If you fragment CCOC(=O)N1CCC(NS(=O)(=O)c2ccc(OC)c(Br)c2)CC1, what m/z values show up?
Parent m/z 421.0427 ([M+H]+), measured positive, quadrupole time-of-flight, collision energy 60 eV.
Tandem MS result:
large, > 30 %: 84.081,78.047,154.949
medium, 5–30 %: 184.960,128.071,112.112
CCS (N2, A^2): 185.4
